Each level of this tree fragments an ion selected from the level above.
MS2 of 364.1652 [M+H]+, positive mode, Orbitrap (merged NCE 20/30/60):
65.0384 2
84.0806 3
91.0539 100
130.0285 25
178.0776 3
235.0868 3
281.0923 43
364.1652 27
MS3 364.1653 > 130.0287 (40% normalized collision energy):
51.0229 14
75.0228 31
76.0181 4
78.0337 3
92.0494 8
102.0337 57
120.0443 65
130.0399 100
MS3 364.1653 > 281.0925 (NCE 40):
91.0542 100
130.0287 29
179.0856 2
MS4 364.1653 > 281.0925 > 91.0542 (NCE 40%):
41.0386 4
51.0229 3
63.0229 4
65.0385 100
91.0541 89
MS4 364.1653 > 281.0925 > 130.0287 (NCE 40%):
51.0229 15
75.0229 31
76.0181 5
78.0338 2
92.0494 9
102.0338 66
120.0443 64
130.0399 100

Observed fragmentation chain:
C21H22N3O3+ -(C13H18N2O2)-> C8H4NO+
Formula: C21H21N3O3
Smiles: CN(C(=O)c1nn(Cc2ccccc2)c(=O)c2ccccc12)C1CCOC1
